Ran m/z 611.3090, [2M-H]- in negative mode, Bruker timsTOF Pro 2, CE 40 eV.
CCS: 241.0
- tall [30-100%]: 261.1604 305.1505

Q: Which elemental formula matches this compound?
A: C16H22N2O4
Q: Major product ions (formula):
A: 305.1505 C16H21N2O4-; 261.1604 C15H21N2O2-
Q: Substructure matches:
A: carboxylic acid, amide, tertiary amine, pyrrolidine, furan
Q: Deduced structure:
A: CC1(C)CCN(CC(=O)N2CCc3occc3C2C(=O)O)C1
Q: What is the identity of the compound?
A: 5-[2-(3,3-dimethylpyrrolidin-1-yl)acetyl]-4H,5H,6H,7H-furo[3,2-c]pyridine-4-carboxylic acid
